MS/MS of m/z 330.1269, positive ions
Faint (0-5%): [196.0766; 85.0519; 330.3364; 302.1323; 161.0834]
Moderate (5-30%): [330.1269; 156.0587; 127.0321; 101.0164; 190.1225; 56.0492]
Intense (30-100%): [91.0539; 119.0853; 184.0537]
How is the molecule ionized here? [M+H]+. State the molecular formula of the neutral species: C17H19N3O2S. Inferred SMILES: CCC(C(=O)N1CCN(c2nccs2)C(=O)C1)c1ccccc1. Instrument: Orbitrap ID-X. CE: NCE 20/30/60 merged.
